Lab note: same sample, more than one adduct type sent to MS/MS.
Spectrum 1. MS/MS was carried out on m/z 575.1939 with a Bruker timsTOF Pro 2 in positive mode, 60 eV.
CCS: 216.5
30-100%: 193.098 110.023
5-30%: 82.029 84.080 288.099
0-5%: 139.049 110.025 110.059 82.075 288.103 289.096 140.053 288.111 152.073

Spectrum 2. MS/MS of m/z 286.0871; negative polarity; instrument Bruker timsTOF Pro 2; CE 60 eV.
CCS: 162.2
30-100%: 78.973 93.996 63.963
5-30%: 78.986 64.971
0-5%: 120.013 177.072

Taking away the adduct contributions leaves 287.0933 from 575.1939 as [2M+H]+, 287.0944 from 286.0871 as [M-H]-.
Question: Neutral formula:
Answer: C11H17N3O4S
Question: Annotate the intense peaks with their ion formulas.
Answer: from the [M-H]- precursor, 93.996 CH4NO2S-; 78.986 CH3O2S-; 78.973 HNO2S-; 64.971 HO2S-; 63.963 O2S-
Question: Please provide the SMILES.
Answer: Cc1cc(C(=O)N2CCCC(NS(C)(=O)=O)C2)on1
